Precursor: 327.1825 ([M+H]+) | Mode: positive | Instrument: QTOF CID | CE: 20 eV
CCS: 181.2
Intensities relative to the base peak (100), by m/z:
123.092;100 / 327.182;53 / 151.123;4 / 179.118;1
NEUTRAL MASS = 326.1743
FORMULA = C18H22N4O2
SMILES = COc1ccc(-c2noc(C(C)Cc3c(C)nn(C)c3C)n2)cc1
